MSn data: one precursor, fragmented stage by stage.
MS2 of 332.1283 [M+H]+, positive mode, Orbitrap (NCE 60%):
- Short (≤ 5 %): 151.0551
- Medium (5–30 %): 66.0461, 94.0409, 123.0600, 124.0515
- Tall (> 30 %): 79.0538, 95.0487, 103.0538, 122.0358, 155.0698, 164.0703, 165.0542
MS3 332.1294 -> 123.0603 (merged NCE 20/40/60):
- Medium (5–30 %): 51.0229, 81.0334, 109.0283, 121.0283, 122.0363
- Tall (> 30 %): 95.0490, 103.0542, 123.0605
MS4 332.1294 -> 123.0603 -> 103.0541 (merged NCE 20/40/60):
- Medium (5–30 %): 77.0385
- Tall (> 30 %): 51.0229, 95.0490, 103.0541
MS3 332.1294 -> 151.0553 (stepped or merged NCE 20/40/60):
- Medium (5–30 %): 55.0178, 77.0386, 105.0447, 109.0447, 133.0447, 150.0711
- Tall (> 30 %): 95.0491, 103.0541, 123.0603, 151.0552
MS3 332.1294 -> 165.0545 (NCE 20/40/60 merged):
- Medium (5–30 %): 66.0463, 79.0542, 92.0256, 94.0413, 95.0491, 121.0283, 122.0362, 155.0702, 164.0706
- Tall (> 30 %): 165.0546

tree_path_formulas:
C18H19FNO4+ -(C10H11NO4)-> C8H8F+ -(FH)-> C8H7+
C18H19FNO4+ -(C9H11NO3)-> C9H8FO+
C18H19FNO4+ -(C9H10FNO)-> C9H9O3+
{"formula": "C18H18FNO4", "smiles": "COc1ccc(C(=O)NC2(c3ccccc3F)COC2)cc1OC"}
